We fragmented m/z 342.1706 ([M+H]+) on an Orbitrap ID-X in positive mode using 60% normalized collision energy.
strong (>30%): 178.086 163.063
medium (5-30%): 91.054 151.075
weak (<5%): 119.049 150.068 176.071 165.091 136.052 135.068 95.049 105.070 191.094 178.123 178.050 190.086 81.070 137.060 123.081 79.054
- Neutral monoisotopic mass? 341.1627
- Assign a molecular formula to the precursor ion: C20H24NO4+
- List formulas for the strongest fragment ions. 178.086 C10H12NO2+, 163.063 C9H9NO2+, 151.075 C9H11O2+, 119.049 C8H7O+, 91.054 C7H7+
- Can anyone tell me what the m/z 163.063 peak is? C9H9NO2+
- Which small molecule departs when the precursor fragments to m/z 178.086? C10H12O2
- Which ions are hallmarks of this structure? 91.054 = benzyl/tropylium
- Formula: C20H23NO4
- Ring/double-bond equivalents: 10
- Which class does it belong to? Alkaloids and derivatives > Protoberberine alkaloids and derivatives
- Which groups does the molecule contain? phenol, methoxy, tertiary amine, benzene ring
- Structure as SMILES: COc1cc2c(cc1O)CCN1Cc3c(ccc(OC)c3OC)CC21
- Compound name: (+)-Corypalmine
